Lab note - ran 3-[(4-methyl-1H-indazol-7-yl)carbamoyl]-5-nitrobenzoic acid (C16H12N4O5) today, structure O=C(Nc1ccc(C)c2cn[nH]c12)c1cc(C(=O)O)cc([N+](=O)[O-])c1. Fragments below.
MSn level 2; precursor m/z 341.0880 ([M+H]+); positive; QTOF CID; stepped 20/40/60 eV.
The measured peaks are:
Big peaks: [277.0855,323.0783]
Mid-size peaks: [104.0500,147.0797,205.0762,231.0797,232.0878,341.0889]
